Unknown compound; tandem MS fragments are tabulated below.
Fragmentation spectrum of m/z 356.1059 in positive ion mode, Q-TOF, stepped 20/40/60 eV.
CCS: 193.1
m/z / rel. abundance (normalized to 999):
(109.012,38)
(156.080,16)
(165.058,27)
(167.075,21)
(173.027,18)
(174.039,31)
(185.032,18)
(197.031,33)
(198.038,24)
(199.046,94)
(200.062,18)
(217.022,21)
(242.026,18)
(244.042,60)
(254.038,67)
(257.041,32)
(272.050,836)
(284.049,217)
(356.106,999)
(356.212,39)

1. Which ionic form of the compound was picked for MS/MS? [M+H]+
2. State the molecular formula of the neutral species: C18H17N3O3S
3. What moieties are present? carboxylic acid, benzene ring, pyrazole, thiazole
4. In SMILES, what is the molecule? O=C(O)c1ccc2nc(C=Cc3ccnn3C3CCOCC3)sc2c1
